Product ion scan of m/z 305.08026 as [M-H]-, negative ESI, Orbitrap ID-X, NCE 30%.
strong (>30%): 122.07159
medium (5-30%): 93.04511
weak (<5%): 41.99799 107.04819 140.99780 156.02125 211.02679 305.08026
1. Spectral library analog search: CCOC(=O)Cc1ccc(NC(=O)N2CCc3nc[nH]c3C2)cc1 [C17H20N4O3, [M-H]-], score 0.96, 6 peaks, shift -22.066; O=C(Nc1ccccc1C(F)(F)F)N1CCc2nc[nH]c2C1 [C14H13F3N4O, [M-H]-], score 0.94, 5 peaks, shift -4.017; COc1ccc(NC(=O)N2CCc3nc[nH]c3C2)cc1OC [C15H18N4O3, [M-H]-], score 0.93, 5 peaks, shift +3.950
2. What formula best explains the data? C14H15ClN4O2
3. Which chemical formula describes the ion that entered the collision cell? C14H14ClN4O2-
4. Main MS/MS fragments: 41.99799 CNO-
5. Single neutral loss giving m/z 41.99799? C13H14ClN3O
6. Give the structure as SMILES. COc1ccc(Cl)cc1NC(=O)N1CCc2nc[nH]c2C1
7. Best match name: N-(5-CHLORO-2-METHOXYPHENYL)-1H,4H,5H,6H,7H-IMIDAZO[4,5-C]PYRIDINE-5-CARBOXAMIDE
